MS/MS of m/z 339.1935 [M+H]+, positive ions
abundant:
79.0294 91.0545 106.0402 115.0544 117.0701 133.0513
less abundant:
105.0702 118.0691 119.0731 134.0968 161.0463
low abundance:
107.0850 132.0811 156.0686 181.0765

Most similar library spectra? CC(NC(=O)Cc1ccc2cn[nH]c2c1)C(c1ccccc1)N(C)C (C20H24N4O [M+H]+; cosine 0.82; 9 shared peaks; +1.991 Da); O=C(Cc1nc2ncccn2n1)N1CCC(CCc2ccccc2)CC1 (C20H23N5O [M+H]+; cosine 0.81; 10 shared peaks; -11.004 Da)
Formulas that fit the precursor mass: C16H31ClO5 (+0.7 ppm), C18H22N6O (+2.1 ppm), C13H22F4N6 (+6.0 ppm), C12H27ClN6O3 (+8.6 ppm); 35 CHNOPSFCl formulas within 10 ppm
Write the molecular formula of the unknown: C18H22N6O
What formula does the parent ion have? C18H23N6O+
Give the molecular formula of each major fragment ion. 161.0463 C7H5N4O+, 133.0513 C6H5N4+, 117.0701 C9H9+, 115.0544 C9H7+, 91.0545 C7H7+
Signature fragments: 91.0545 = benzyl/tropylium
What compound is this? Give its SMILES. Cc1ccc(C(CNC(=O)Cc2nc3ncccn3n2)N(C)C)cc1
Which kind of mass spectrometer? Bruker timsTOF Pro 2
Which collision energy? 60 eV
Collision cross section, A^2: 179.4
